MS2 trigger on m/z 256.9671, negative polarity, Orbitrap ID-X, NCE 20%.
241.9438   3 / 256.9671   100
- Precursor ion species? [M-H]-
- Neutral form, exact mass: 257.9752
- Predicted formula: C7H7BrN4O2
- Chemical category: Organoheterocyclic compounds > Imidazopyrimidines > Purines and purine derivatives
- Anyone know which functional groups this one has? imidazole, pyrimidine, aryl bromide
- What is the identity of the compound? 8-Bromotheophylline
- SMILES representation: Cn1c(=O)c2[nH]c(Br)nc2n(C)c1=O
